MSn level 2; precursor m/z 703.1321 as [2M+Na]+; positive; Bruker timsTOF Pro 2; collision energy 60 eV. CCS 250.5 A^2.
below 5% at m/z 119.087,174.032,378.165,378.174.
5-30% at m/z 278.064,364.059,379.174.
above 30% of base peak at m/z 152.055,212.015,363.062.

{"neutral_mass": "340.0715", "formula": "C15H17FN2O2S2", "fragments": "212.015 C7H8FNNaO2S+", "rdbe": "8", "smiles": "Cc1cc(F)cc(S(=O)(=O)NC2(c3nccs3)CCCC2)c1"}
